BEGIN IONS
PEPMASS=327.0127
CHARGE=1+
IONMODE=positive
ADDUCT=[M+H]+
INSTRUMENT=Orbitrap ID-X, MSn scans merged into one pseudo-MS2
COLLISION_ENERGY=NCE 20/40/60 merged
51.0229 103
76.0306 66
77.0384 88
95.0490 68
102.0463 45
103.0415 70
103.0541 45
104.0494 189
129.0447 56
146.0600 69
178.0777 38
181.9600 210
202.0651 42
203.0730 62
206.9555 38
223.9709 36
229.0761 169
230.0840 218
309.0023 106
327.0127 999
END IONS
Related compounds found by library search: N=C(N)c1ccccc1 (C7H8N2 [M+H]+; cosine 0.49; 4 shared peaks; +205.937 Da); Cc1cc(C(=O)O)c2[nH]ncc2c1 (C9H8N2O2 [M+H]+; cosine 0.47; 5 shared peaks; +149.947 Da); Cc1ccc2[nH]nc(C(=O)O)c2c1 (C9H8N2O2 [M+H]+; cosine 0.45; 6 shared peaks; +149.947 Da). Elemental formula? C16H11BrN2O. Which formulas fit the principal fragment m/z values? 309.0023 C16H10BrN2+, 230.0840 C16H10N2+, 229.0761 C16H9N2+, 77.0384 C6H5+, 76.0306 C6H4+. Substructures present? benzene ring, pyrimidine, aryl bromide. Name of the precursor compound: 4-(4-bromophenyl)-6-phenyl-2-pyrimidinol. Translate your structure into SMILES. O=c1nc(-c2ccccc2)cc(-c2ccc(Br)cc2)[nH]1.
